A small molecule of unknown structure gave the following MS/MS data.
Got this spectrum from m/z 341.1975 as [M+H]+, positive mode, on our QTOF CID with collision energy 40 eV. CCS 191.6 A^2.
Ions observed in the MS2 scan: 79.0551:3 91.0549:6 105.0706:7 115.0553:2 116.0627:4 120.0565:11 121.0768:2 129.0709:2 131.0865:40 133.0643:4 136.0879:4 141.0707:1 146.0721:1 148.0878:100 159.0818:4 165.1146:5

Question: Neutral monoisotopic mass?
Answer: 340.1899
Question: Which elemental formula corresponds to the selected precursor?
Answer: C19H25N4O2+
Question: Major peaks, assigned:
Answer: 148.0878 C8H10N3+, 131.0865 C10H11+, 120.0565 C6H6N3+, 105.0706 C8H9+, 91.0549 C7H7+
Question: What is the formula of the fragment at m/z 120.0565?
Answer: C6H6N3+
Question: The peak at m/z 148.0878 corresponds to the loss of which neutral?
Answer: C11H15NO2
Question: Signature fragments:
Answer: 91.0549 = benzyl/tropylium
Question: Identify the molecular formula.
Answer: C19H24N4O2
Question: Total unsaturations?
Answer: 10
Question: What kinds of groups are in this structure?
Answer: amide; alcohol; benzene ring
Question: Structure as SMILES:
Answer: Cc1ccc(C=CCC(=O)NCC2CC(c3nnc[nH]3)CC2O)cc1
